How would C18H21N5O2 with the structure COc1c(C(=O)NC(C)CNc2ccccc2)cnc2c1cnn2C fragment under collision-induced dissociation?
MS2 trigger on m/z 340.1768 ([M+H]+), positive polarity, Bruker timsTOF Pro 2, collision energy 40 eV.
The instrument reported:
132.056 | 38 C7H6N3+
175.038 | 61 C8H5N3O2+
189.077 | 29 C9H9N4O+
190.062 | 1000 C9H8N3O2+
217.073 | 22 C10H9N4O2+
232.096 | 31 C11H12N4O2+
247.119 | 179 C12H15N4O2+
CCS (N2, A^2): 185.2
